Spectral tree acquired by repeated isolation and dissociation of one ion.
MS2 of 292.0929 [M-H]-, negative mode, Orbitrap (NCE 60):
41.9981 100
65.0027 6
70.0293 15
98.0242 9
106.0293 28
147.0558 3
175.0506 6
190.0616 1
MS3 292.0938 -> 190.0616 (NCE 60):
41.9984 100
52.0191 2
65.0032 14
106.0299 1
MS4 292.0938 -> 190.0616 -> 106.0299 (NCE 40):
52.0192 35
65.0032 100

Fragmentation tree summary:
C13H14N3O5- -(C4H6O3)-> C9H8N3O2-
- Which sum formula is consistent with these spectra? C13H15N3O5
- Please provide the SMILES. C(=O)(NCC(C)(O)C(=O)O)c1cc(C)nc2onc(C)c12
